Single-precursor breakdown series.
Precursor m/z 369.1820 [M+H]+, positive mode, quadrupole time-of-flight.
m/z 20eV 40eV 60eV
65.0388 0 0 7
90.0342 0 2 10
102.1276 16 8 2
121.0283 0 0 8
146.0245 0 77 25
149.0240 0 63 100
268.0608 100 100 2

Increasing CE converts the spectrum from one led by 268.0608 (C15H10NO4+) to one led by 149.0240 (C8H5O3+).
Question: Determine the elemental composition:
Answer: C21H24N2O4
Question: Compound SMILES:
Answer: CCCN(C(=O)c1ccccc1NC(=O)c1cccc2c1OCO2)C(C)C
